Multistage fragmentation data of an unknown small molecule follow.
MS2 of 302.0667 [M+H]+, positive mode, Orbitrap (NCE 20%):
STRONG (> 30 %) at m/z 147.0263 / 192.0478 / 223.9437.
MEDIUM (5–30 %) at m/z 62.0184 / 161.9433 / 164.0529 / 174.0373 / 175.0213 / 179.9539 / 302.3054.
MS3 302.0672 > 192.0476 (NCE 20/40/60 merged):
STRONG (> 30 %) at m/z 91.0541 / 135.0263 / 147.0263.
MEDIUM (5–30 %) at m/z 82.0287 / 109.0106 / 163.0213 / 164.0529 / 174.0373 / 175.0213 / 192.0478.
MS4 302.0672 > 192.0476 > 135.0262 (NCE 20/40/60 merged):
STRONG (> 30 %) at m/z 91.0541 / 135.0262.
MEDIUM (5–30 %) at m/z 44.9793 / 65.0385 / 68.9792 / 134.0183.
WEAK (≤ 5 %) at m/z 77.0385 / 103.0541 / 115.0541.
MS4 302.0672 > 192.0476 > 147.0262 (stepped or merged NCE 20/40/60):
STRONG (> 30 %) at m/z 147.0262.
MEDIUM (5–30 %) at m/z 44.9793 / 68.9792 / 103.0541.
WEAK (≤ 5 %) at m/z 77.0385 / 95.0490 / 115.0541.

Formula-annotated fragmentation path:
C16H16NOS2+ -(C6H6S)-> C10H10NOS+ -(C2H3NO)-> C8H7S+
C16H16NOS2+ -(C6H6S)-> C10H10NOS+ -(CH3NO)-> C9H7S+
Formula: C16H15NOS2. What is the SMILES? O=C1NCCC1(Sc1ccccc1)Sc1ccccc1.
